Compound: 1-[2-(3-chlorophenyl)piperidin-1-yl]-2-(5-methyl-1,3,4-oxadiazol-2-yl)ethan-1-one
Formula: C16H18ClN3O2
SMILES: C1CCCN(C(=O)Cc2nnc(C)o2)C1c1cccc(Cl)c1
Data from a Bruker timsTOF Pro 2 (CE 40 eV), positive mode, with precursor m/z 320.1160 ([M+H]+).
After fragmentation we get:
peak_mz,int,ion
99.056,197,C4H7N2O+
115.055,146,C9H7+
116.063,161,C9H8+
125.016,1000,C7H6Cl+
125.035,459,C5H5N2O2+
128.063,76,C10H8+
129.071,184,C10H9+
143.086,114,C11H11+
144.094,267,C11H12+
151.032,429,C9H8Cl+
179.063,143,C11H12Cl+
196.090,95,C11H15ClN+
